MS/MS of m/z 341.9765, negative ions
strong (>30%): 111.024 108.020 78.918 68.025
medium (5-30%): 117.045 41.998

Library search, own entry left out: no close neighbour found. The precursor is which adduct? [M+Cl]-. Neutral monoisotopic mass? 307.0069. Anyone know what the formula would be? C11H10BrN5O. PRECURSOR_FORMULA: C11H10BrClN5O-. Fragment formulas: 117.045 C7H5N2-, 68.025 C2H2N3-, 41.998 CNO-. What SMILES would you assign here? O=C(Cn1cncn1)NN=Cc1cccc(Br)c1. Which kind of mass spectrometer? Orbitrap ID-X. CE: NCE 60.
